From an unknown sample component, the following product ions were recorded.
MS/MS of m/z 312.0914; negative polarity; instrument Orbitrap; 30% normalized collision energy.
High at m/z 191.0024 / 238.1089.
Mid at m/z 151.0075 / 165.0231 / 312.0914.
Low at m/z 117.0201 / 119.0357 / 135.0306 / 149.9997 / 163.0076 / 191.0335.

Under [M-H]-, neutral M equals 312.0914 + 1.0073 = 313.0987 Da.
Even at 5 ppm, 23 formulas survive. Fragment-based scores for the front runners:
C14H17ClFN3O2 -2.1 ppm, 65%
C11H20FNO6S -2.7 ppm, 84%
C15H15N5OS -3.4 ppm, 99%
C9H14F3N5O4 -3.6 ppm, 64%
C15H21ClNO2P -3.7 ppm, 65%
C15H15N5OS was retained as the molecular formula: -3.4 ppm, RDBE 11, best fragment agreement.
Main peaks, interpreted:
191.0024 C7H3N4OS-, loss of C8H11N
165.0231 C6H5N4S-, loss of C9H9NO
151.0075 C5H3N4S-, loss of C10H11NO
For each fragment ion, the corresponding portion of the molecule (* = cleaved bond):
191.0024 *C(=O)CSc1ncnc2nc[nH]c12
165.0231 *CSc1ncnc2nc[nH]c12
151.0075 *Sc1ncnc2nc[nH]c12
Candidate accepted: Cc1cccc(C)c1NC(=O)CSc1ncnc2nc[nH]c12, C15H15N5OS.
